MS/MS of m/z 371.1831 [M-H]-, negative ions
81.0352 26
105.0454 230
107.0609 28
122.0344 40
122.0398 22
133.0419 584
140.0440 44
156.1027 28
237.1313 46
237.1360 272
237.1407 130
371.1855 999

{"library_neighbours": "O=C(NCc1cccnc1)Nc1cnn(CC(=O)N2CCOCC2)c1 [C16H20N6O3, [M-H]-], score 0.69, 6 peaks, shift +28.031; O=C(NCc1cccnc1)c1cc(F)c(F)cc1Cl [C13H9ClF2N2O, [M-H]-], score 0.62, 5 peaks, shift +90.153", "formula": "C18H24N6O3", "groups": "amide; urea; pyridine; morpholine; pyrazole", "smiles": "CC1CN(C(=O)Cn2cc(NC(=O)NCc3cccnc3)cn2)CC(C)O1", "name": "3-{1-[2-(2,6-dimethylmorpholin-4-yl)-2-oxoethyl]-1H-pyrazol-4-yl}-1-[(pyridin-3-yl)methyl]urea", "instrument": "Bruker timsTOF Pro 2", "collision_energy": "20 eV", "ccs": "190.6"}
